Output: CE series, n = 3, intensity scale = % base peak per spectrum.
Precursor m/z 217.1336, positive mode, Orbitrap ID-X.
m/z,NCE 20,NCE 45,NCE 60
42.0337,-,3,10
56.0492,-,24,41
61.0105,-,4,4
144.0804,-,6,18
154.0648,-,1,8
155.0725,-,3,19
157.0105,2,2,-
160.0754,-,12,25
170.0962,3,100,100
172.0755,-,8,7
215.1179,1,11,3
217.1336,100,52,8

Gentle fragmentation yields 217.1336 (C13H17N2O+) as the main ion, while stronger fragmentation makes 170.0962 (C12H12N+) the main ion.
Question: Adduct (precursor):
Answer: [M+H]+
Question: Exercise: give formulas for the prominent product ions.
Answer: 170.0962 C12H12N+, 160.0754 C10H10NO+, 155.0725 C11H9N+, 144.0804 C10H10N+, 56.0492 C3H6N+
Question: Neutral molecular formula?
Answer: C13H16N2O
Question: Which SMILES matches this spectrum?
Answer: Cc1ccc2c(c1)NC(=O)C21CCNCC1
